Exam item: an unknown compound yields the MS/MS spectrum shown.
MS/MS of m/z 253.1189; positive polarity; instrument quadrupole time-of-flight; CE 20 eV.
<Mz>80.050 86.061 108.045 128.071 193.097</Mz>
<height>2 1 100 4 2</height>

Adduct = [M+H]+
Formula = C12H16N2O4
Smiles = Cn1cccc1C(=O)N1CCOCC1CC(=O)O
